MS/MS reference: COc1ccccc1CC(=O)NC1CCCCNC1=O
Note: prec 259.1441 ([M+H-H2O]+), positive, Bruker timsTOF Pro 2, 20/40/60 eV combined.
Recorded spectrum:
Product m/z,Int.
70.0654,0.11
84.0441,0.14
84.0820,0.08
91.0546,0.78
112.0756,0.50
121.0648,1.00
124.0879,0.41
259.1438,0.29
CCS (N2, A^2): 160.9
